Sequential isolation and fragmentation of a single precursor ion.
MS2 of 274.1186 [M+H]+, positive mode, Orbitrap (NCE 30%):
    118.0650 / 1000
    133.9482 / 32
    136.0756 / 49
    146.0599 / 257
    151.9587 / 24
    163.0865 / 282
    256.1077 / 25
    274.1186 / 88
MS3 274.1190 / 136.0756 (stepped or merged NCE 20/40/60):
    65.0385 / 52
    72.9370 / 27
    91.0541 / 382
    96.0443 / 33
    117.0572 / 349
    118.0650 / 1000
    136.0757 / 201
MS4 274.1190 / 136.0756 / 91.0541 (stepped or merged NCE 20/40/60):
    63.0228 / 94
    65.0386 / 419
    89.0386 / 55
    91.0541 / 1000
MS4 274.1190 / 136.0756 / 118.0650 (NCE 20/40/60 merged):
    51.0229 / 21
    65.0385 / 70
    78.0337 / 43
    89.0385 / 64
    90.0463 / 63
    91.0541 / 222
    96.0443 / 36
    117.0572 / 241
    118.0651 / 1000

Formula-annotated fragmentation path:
C14H16N3O3+, minus C6H6N2O2 gives C8H10NO+, minus CH3NO gives C7H7+
C14H16N3O3+, minus C6H6N2O2 gives C8H10NO+, minus H2O gives C8H8N+
Provide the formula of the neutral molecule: C14H15N3O3
Which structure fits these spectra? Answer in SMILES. O=C1CCC(NC(=O)C2CCc3cccnc32)C(=O)N1
